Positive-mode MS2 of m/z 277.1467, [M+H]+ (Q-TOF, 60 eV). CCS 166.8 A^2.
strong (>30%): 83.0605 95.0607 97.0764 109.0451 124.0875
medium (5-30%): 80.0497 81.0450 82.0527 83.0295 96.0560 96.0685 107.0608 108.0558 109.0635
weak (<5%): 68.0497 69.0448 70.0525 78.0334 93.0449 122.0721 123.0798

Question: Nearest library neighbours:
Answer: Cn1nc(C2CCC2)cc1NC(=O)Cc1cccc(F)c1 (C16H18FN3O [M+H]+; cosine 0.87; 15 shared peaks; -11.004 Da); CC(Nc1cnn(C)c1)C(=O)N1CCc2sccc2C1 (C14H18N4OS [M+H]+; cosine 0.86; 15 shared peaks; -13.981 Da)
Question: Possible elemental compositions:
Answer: C11H18F2N4O2 (-1.3 ppm), C14H17FN4O (+2.8 ppm), C7H14F2N10 (+8.4 ppm); 17 CHNOPSFCl formulas within 10 ppm
Question: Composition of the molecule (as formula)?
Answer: C14H17FN4O
Question: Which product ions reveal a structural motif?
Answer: 109.0451 = fluorobenzyl
Question: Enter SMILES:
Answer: CC(Nc1cnn(C)c1)C(=O)NCc1ccccc1F
